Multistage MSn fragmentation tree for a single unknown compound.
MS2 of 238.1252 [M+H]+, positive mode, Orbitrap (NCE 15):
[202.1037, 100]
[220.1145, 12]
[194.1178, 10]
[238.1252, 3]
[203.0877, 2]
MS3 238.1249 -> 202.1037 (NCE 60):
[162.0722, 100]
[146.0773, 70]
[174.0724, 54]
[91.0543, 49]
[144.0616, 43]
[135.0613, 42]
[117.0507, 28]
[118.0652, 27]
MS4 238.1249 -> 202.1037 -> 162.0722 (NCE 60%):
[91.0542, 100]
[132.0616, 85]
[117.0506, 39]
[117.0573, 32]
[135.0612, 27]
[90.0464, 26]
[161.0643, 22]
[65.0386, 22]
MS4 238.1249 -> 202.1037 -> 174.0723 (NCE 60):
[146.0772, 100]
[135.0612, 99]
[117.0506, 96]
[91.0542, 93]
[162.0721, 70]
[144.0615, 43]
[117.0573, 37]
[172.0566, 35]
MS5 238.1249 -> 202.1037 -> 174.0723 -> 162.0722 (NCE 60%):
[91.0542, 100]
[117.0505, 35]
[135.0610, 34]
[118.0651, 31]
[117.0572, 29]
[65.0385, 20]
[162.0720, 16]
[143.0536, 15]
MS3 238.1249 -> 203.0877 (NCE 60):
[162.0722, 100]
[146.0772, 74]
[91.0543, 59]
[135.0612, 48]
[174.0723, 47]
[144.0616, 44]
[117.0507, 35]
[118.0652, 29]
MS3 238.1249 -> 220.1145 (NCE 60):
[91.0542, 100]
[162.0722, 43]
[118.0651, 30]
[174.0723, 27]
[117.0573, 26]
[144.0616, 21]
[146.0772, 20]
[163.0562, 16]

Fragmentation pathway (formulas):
C11H17BNO4+ -(H4O2)-> C11H13BNO2+ -(C3H4)-> C8H9BNO2+
C11H17BNO4+ -(H4O2)-> C11H13BNO2+ -(C2H4)-> C9H9BNO2+ -(C)-> C8H9BNO2+
C11H17BNO4+ -(H5NO)-> C11H12BO3+
C11H17BNO4+ -(H2O)-> C11H15BNO3+
Formula	C11H16BNO4
Class	Benzenoids / Phenol ethers
Smiles	NCC1OB(O)c2c(OCCCO)cccc21
Name	Epetraborole
